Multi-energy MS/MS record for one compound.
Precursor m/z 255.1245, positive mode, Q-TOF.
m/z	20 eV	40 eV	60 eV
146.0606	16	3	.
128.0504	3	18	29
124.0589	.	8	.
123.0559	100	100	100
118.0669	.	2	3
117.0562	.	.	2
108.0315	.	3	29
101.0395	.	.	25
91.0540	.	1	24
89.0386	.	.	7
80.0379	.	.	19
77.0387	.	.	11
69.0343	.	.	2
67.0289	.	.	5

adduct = [M+H]+
fragments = 123.0559 C6H7N2O+; 108.0315 C5H4N2O+; 101.0395 C8H5+; 91.0540 C7H7+; 80.0379 C4H4N2+; 77.0387 C6H5+
formula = C14H14N4O
smiles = CCc1cc(C(=O)Nc2ccc(CC#N)cc2)[nH]n1
